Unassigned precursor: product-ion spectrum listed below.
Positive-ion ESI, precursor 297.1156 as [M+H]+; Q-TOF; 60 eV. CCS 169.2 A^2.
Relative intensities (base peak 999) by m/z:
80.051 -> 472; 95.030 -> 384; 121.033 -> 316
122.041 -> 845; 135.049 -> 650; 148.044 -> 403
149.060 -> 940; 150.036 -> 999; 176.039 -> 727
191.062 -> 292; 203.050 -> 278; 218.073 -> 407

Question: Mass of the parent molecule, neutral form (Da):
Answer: 296.1073
Question: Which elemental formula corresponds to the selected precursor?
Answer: C16H14FN4O+
Question: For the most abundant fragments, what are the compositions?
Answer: 218.073 C11H9FN3O+; 95.030 C6H4F+
Question: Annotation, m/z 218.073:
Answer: C11H9FN3O+
Question: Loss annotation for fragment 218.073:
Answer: C5H5N
Question: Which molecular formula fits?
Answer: C16H13FN4O
Question: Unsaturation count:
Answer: 12
Question: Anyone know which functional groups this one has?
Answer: amide; benzene ring; pyridine; imidazole; aryl fluoride
Question: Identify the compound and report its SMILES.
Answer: Cn1cnc(-c2ccc(F)cc2)c1NC(=O)c1ccccn1
